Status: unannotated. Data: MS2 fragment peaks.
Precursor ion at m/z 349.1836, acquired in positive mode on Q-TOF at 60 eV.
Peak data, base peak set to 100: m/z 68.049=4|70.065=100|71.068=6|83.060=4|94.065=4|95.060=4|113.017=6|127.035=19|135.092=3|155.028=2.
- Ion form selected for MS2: [M+H]+
- MolecularFormula: C18H22F2N4O
- Contained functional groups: urea; benzene ring; pyrrolidine; pyrazole; aryl fluoride
- Compound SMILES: CC(CNC(=O)N1CCCC1c1cnn(C)c1)c1ccc(F)cc1F
